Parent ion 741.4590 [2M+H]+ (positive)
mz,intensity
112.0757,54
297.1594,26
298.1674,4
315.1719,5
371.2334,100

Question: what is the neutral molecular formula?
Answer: C22H30N2O3
Question: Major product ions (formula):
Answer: 371.2334 C22H31N2O3+; 315.1719 C18H23N2O3+; 297.1594 C18H21N2O2+; 112.0757 C6H10NO+
Question: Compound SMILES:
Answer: CC(C)COC(=O)N1CCC(C(=O)N2CC3CCC2c2ccccc23)CC1
Question: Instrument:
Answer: Bruker timsTOF Pro 2
Question: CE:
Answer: 20/40/60 eV combined
Question: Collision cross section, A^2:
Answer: 281.3
